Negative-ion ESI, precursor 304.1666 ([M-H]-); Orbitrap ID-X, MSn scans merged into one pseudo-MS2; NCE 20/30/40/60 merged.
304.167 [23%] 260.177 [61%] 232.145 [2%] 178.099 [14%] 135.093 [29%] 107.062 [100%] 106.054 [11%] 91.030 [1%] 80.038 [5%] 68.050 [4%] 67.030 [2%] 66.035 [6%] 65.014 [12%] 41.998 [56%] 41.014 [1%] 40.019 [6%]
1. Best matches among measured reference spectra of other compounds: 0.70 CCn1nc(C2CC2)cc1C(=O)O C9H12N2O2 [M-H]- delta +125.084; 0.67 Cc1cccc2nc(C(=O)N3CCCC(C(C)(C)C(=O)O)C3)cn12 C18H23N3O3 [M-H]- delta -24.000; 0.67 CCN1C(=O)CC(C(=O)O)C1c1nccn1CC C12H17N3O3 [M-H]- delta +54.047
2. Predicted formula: C16H23N3O3
3. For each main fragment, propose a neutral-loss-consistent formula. 260.177 C15H22N3O-; 178.099 C9H12N3O-; 135.093 C8H11N2-; 107.062 C6H7N2-; 106.054 C6H6N2-; 66.035 C4H4N-; 41.998 CNO-; 40.019 C2H2N-
4. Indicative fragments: 41.998 = cyanate
5. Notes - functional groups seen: carboxylic acid, amide, piperidine, pyrazole
6. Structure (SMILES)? C1(CC(=O)O)CCCCN1C(=O)c1cn(CC)nc1C1CC1
